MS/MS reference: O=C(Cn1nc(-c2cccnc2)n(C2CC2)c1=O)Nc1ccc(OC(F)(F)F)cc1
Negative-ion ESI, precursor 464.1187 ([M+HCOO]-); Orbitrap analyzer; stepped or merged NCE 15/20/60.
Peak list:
41.998, 5.1 <CNO-> | 82.030, 2.5 | 84.991, 17.4 <CF3O-> | 111.056, 7.6 | 157.065, 3.3 | 172.088, 6.0 | 173.047, 2.7 <C8H5N4O-> | 176.033, 24.7 <C7H5F3NO-> | 201.078, 38.7 <C10H9N4O-> | 231.039, 10.6 | 258.026, 39.2 | 418.113, 100.0 <C19H15F3N5O3->
